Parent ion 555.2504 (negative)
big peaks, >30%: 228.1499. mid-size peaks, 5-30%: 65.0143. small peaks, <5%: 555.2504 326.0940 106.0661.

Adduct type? [M-H]-. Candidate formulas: C25H46ClFN2O4S2 (+0.9 ppm), C31H33FN6O3 (-3.8 ppm), C23H46Cl2N6OS2 (+4.5 ppm); 201 CHNOPSFCl formulas within 5 ppm. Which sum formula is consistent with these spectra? C31H33FN6O3. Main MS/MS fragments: 228.1499 C14H18N3-, 106.0661 C7H8N-. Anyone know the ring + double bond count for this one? 18. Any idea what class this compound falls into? Pyrazoles. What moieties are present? alcohol; urea; benzene ring; pyrazole; aryl fluoride. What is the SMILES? Cc1ccc(-n2nc(C(C)(C)C)cc2NC(=O)NCc2cc(F)ccc2Oc2ccc3c(cnn3CCO)c2)cc1. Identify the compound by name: Pexmetinib. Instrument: Orbitrap ID-X, MSn scans merged into one pseudo-MS2. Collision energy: stepped or merged NCE 15/20/30/40/60.
